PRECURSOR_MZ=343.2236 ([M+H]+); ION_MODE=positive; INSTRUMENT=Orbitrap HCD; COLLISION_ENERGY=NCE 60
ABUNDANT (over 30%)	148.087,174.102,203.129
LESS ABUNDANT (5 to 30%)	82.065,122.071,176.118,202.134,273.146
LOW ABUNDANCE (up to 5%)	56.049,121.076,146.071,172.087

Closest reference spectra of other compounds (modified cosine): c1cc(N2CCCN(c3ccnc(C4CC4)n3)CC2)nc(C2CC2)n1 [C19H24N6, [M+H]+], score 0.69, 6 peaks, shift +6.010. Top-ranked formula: C18H26N6O. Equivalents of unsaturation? 9. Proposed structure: c1(C2CCC2)cc(N2CCN(Cc3nc(C(C)C)no3)CC2)ncn1.
